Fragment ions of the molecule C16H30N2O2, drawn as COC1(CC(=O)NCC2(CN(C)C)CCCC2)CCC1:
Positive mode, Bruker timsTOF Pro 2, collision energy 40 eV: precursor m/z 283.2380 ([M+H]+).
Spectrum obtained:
strong (>30%): 95.0862 [C7H11+] 183.1500 [C10H19N2O+] 140.1439 [C9H18N+]
medium (5-30%): 206.1546 [C13H20NO+] 85.0654 [C5H9O+] 95.0495 [C6H7O+] 112.1126 [C7H14N+] 93.0706 [C7H9+] 112.0763 [C6H10NO+] 238.1811 [C14H24NO2+] 154.1236 [C9H16NO+] 124.0760 [C7H10NO+]
CCS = 166.8
